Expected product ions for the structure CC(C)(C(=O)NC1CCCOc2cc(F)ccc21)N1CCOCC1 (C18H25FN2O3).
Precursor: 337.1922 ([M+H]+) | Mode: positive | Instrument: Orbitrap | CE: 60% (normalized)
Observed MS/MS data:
84.081:94[C5H10N+] 109.045:393[C7H6F+] 117.070:34[C9H9+] 125.040:146[C7H6FO+] 128.107:999[C7H14NO+] 137.076:129[C9H10F+] 165.071:253[C10H10FO+]
